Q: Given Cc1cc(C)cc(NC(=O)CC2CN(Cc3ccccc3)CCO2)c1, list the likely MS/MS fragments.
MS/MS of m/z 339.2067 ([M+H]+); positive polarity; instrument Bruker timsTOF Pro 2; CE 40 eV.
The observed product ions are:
mz 91.0542 abund 62 / mz 144.0815 abund 5 / mz 145.0907 abund 15 / mz 160.1124 abund 24 / mz 170.0968 abund 4 / mz 173.0834 abund 4 / mz 176.1063 abund 3 / mz 188.1073 abund 100
